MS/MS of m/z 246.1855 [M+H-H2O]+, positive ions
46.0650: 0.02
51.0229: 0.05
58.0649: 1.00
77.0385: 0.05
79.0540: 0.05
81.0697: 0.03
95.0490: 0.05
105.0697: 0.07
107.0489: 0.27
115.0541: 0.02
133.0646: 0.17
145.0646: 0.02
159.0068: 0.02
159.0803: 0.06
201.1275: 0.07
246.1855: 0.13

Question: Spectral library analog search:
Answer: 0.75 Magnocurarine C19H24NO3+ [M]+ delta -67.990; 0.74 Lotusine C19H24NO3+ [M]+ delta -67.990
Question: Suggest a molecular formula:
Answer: C16H25NO2
Question: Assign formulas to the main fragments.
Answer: 201.1275 C14H17O+, 133.0646 C9H9O+, 107.0489 C7H7O+, 105.0697 C8H9+, 58.0649 C3H8N+
Question: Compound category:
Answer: Organic oxygen compounds > Organooxygen compounds > Alcohols and polyols
Question: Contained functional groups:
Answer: phenol; alcohol; tertiary amine; benzene ring
Question: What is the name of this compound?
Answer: Desvenlafaxine
Question: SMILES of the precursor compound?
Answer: CN(C)CC(c1ccc(O)cc1)C1(O)CCCCC1
Question: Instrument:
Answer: Orbitrap ID-X, MSn scans merged into one pseudo-MS2
Question: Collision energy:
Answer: merged NCE 20/30/40/60
